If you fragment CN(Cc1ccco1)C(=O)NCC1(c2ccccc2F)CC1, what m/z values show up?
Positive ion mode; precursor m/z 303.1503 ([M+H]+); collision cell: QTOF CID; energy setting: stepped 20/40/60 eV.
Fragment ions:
81.0335 100 C5H5O+, 99.0555 15 C4H7N2O+, 109.0449 19 C7H6F+, 112.0760 4 C6H10NO+, 121.0446 2 C8H6F+, 134.0521 2 C9H7F+, 137.0765 2 C9H10F+, 149.0766 5 C10H10F+, 235.1241 4 C13H16FN2O+, 246.1296 4, 303.1497 11 C17H20FN2O2+
CCS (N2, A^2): 165.2
